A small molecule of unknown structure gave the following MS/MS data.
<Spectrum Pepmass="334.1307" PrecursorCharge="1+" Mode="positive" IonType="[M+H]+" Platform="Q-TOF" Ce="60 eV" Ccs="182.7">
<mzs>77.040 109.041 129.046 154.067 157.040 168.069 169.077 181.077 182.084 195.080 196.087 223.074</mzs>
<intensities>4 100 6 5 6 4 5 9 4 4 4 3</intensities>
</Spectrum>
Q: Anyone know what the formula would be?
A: C18H15N5O2
Q: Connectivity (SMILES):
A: Cn1nccc1C(=O)Nc1cc(-c2ccoc2)nn1-c1ccccc1
Q: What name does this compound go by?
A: N-[3-(furan-3-yl)-1-phenyl-1H-pyrazol-5-yl]-1-methyl-1H-pyrazole-5-carboxamide
